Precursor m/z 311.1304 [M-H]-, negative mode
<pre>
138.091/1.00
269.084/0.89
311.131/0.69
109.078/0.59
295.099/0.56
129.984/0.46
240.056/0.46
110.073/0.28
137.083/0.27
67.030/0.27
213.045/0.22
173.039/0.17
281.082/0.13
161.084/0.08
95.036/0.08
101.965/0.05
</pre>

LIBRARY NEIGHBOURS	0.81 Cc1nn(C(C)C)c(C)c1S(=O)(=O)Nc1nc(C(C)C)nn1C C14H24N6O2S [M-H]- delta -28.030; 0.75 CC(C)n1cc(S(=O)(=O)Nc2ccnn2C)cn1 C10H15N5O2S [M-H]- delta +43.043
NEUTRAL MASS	312.1368
FORMULA	C12H20N6O2S
FRAGMENTS	295.099 C11H15N6O2S-; 269.084 C9H13N6O2S-; 109.078 C6H9N2-
NEUTRAL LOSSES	C3H6 (propene) to 269.084
SMILES	CC(C)c1nc(NS(=O)(=O)c2cnn(C(C)C)c2)n(C)n1
INSTRUMENT	Bruker timsTOF Pro 2
COLLISION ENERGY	40 eV
CCS	176.4
